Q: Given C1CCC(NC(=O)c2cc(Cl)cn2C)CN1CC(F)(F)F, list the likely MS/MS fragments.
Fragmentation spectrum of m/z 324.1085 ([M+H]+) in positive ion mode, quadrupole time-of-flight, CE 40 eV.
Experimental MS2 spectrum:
peak_mz;Relative
78.035;3
87.000;3
110.022;3
112.038;2
114.011;9
138.053;5
142.006;100
166.085;26
